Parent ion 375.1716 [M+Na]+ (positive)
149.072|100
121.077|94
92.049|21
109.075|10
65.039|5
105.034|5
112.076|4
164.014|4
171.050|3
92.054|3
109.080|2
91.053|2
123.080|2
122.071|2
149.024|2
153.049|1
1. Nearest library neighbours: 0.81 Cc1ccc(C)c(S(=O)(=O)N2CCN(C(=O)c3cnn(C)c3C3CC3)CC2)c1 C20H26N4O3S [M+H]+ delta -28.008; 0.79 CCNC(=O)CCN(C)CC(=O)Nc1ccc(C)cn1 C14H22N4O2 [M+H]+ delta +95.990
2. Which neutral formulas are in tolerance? C16H22F2N6O (+0.2 ppm), C8H24ClF3N10 (-0.6 ppm), C18H28N2O3S (+0.9 ppm); 44 CHNOPSFCl formulas within 10 ppm
3. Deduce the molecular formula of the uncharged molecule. C18H28N2O3S
4. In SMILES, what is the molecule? Cc1ccn(C(=O)CS(=O)(=O)CC(C)C)c(=NC2CCCCC2)c1
5. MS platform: Bruker timsTOF Pro 2
6. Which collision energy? 60 eV
7. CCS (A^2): 195.6
